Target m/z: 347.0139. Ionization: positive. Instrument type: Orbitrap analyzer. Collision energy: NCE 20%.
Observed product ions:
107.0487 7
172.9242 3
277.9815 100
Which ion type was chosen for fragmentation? [M+H]+. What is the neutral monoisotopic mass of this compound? 346.0065. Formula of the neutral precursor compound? C14H11BrN4O2. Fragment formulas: 277.9815 C12H9BrNO2+. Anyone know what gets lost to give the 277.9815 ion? C2H3N3. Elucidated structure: c1cc(C(=O)Nc2ccc(Cn3cncn3)cc2)oc1Br.
